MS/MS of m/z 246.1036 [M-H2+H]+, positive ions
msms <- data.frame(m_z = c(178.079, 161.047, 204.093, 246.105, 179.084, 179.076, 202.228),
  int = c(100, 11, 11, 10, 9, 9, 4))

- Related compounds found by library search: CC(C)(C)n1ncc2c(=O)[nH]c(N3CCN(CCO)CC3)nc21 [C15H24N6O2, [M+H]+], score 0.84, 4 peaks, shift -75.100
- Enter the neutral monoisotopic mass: 247.1121
- Write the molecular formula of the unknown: C13H14FN3O
- Assigned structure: CCCC(=O)Nc1cc(F)ccc1-n1cccn1
- MS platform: Bruker timsTOF Pro 2
- Collision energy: 20 eV
- Collision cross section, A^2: 150.4
